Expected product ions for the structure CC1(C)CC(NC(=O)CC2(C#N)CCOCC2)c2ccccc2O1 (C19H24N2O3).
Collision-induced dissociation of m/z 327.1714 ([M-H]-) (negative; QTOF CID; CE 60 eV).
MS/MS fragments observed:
120.046|67 "C7H6NO-"
118.030|100 "C7H4NO-"
93.035|77 "C6H5O-"
CCS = 183.6
